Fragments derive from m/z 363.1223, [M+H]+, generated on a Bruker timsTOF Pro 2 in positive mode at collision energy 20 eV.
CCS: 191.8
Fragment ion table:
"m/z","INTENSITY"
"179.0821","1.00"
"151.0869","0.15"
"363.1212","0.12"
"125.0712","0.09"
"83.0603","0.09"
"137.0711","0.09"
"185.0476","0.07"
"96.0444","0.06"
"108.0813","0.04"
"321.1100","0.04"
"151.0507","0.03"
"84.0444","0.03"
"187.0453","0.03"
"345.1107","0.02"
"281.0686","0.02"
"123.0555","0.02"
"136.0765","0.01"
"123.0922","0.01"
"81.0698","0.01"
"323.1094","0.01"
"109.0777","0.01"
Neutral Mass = 362.1146
Precursor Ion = C17H20ClN4O3+
Formula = C17H19ClN4O3
Groups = amide, benzene ring, aryl chloride
Smiles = CC(=O)Nc1ccc(NC(=O)CCCc2nc(C3CC3)no2)cc1Cl
